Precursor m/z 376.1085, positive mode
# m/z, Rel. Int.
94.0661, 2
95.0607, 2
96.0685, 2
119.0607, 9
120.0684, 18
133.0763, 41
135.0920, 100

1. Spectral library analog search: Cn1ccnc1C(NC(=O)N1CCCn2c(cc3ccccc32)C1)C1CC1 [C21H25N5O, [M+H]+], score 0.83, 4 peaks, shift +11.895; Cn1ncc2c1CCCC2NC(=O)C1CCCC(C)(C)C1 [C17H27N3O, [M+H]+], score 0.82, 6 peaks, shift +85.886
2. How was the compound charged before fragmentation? [M+H]+
3. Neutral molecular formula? C16H17N5O4S
4. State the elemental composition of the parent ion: C16H18N5O4S+
5. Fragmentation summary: 135.0920 C8H11N2+, 133.0763 C8H9N2+, 120.0684 C7H8N2+, 119.0607 C7H7N2+
6. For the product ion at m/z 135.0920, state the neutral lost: C8H7N3O4S
7. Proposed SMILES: Cn1ccnc1C(NS(=O)(=O)c1ccc2[nH]c(=O)[nH]c(=O)c2c1)C1CC1
8. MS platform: Bruker timsTOF Pro 2
9. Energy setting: 40 eV
10. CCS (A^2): 184.1
